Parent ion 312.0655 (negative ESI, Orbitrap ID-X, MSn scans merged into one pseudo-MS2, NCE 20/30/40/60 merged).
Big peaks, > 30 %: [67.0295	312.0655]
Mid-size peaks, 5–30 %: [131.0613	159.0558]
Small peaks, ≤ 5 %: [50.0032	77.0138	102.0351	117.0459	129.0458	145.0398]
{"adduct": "[M-H]-", "candidate_formulas": "C11H17ClFNO6 (-0.2 ppm), C15H12ClN5O (-0.8 ppm), C13H16NO6P (+4.0 ppm); 29 CHNOPSFCl formulas within 5 ppm", "formula": "C15H12ClN5O", "fragments": "67.0295 C3H3N2-", "rdbe": "12", "smiles": "Cc1c(Cl)cccc1NC(=O)c1ccc(-n2ccnc2)nn1"}
